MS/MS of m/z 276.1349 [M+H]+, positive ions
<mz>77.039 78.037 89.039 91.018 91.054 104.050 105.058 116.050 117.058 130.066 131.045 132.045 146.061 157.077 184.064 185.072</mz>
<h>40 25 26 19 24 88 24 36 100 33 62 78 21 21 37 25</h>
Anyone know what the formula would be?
C14H17N3O3
Q: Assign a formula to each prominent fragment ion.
185.072 C11H9N2O+; 184.064 C11H8N2O+; 132.045 C8H6NO+; 117.058 C8H7N+; 116.050 C8H6N+; 105.058 C7H7N+; 104.050 C7H6N+; 77.039 C6H5+
Signature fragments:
77.039 = phenyl
In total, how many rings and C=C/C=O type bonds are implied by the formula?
8
SMILES:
COCc1nc2cc(NC3CCN(C)C3=O)ccc2o1
So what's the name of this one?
3-{[2-(methoxymethyl)-1,3-benzoxazol-5-yl]amino}-1-methylpyrrolidin-2-one
Which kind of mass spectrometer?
Bruker timsTOF Pro 2
Which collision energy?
60 eV
CCS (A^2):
166.1
